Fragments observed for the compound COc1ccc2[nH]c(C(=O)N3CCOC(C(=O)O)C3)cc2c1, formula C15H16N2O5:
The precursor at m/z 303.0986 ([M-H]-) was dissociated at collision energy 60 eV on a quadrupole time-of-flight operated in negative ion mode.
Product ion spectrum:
103.042 : 2 | 130.030 : 3 | 131.038 : 100 | 144.046 : 3 | 145.054 : 5 | 156.033 : 7 | 157.053 : 3 | 158.025 : 3 | 169.041 : 11 | 170.049 : 11 | 200.059 : 17
